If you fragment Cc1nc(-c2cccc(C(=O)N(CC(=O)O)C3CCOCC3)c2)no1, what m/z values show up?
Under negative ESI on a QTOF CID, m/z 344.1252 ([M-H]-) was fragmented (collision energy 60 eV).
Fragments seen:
83.0257 (74, C3H3N2O-), 116.0373 (25, C4H6NO3-), 117.0452 (14, C7H5N2-), 129.0452 (14, C8H5N2-), 130.0518 (8, C5H8NO3-), 131.0599 (4, C8H7N2-), 142.0406 (18), 144.0319 (3), 144.0562 (6), 145.0403 (23, C8H5N2O-), 147.0561 (13, C8H7N2O-), 168.0573 (2, C10H6N3-), 170.0357 (33, C9H4N3O-), 172.0516 (65, C9H6N3O-), 174.0666 (4, C9H8N3O-), 184.0528 (3, C10H6N3O-), 198.0663 (4, C11H8N3O-), 211.0763 (3), 226.0976 (8, C13H12N3O-), 256.1102 (100, C14H14N3O2-)
CCS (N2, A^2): 191.1
